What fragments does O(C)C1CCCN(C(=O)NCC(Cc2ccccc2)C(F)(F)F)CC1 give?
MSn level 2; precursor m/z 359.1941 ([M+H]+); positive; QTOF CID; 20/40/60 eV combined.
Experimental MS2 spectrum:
strong (>30%): 156.103 [C8H14NO2+] 102.056 359.195 [C18H26F3N2O2+]
medium (5-30%): 98.097 [C6H12N+] 327.170 [C17H22F3N2O+]
weak (<5%): 96.082 [C6H10N+] 124.077 81.071 [C6H9+] 130.123 [C7H16NO+]
